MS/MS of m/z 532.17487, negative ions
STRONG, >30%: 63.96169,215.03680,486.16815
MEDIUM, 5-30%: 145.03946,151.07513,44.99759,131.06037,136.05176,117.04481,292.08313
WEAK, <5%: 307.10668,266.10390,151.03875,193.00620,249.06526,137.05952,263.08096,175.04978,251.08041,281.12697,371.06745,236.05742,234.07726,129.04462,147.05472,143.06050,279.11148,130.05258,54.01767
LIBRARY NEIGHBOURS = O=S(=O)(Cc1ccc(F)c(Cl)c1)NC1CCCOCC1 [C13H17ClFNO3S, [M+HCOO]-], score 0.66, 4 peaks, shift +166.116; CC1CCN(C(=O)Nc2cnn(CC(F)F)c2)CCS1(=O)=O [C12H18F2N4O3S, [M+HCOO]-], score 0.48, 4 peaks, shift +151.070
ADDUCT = [M+HCOO]-
FORMULA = C24H29N3O6S
NEUTRAL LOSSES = CH2O2 (formic acid from the adduct) to 486.16815
SMILES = COc1cc(CS(=O)(=O)c2nc3ccccc3n2CC(=O)N2CC(C)OC(C)C2)cc(OC)c1
INSTRUMENT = Orbitrap ID-X
COLLISION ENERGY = merged NCE 15/20/60
